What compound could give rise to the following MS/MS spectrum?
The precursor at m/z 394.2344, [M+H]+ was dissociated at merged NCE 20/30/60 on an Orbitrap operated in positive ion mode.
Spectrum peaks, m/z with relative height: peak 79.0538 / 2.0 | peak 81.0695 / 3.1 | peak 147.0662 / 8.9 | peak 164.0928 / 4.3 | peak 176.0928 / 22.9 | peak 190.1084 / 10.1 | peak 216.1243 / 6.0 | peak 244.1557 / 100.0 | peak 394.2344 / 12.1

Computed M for [M+H]+: 394.2344 - 1.0073 = 393.2271
Entry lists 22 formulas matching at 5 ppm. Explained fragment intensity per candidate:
C21H27N7O -1.5 ppm, 100%
C16H27F4N7 +1.8 ppm, 6%
C18H28FN7O2 -4.4 ppm, 100%
Candidate C21H27N7O preferred (-1.5 ppm, RDBE 12); candidates such as C18H28FN7O2 achieve the same coverage only with more heteroatom kinds.
Taking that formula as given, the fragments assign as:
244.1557 C13H18N5+, loss of C8H10N2O
216.1243 C11H14N5+, loss of C10H14N2O
190.1084 C9H12N5+, loss of C12H16N2O
176.0928 C8H10N5+, loss of C13H18N2O
147.0662 C7H7N4+, loss of C14H21N3O
Fragmentation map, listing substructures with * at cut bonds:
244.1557 *CC1CCN(c2nc(C)nc3c2cnn3C)CC1
147.0662 *c1nc(C)nc2c1cnn2C
The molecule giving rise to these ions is c1(N2CCC(COc3cc(C4CCC4)ncn3)CC2)nc(C)nc2c1cnn2C (C21H27N7O).
